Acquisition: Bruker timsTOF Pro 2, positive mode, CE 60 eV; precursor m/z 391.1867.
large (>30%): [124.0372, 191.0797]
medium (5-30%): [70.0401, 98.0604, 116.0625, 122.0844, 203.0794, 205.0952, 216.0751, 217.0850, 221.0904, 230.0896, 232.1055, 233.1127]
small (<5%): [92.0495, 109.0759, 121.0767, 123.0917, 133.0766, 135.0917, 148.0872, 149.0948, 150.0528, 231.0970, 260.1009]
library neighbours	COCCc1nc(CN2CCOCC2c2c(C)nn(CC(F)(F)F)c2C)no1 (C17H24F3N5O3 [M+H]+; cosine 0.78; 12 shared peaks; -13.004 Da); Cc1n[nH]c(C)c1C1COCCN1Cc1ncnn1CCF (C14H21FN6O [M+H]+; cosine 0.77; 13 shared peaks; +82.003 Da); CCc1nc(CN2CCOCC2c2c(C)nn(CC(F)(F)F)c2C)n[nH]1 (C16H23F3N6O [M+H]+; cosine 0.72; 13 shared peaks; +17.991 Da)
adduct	[M+H]+
formula	C16H22F4N6O
fragments	116.0625 C4H7FN3+, 98.0604 C5H8NO+, 70.0401 C2H4N3+
groups	tertiary amine; morpholine; pyrazole; trifluoromethyl
smiles	Cc1nn(CC(F)(F)F)c(C)c1C1COCCN1Cc1ncnn1CCF
